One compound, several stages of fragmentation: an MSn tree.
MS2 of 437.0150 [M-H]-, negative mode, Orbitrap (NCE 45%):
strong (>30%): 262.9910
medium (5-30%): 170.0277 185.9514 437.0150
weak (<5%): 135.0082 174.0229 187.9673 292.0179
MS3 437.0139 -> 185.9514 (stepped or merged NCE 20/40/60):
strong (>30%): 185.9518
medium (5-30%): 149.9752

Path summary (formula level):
C19H15Cl2N2O4S- -(C12H13NO3S)-> C7H2Cl2NO-
Give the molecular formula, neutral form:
C19H16Cl2N2O4S
Structure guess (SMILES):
CN(Cc1ccco1)S(=O)(=O)c1ccc(C(=O)Nc2cc(Cl)ccc2Cl)cc1
